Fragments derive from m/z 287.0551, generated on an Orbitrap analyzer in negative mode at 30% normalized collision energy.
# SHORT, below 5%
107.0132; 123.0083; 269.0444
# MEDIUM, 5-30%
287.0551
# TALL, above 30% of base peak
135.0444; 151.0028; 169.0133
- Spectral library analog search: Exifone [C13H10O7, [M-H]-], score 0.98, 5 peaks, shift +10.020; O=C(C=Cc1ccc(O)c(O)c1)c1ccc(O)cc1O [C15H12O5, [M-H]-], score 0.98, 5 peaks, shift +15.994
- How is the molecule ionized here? [M-H]-
- What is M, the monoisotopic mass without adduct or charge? 288.0634
- Possible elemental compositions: C10H12F4O5 (+1.0 ppm), C9H13FN6S2 (-1.2 ppm), C8H9FN6O5 (+1.8 ppm), C15H12O6 (-3.5 ppm); 25 CHNOPSFCl formulas within 5 ppm
- Give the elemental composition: C15H12O6
- Which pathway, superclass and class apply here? Shikimates and Phenylpropanoids > Flavonoids
- Resolved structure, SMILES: O=C1CC(c2ccc(O)c(O)c2)Oc2c1ccc(O)c2O
- What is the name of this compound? Isookanin
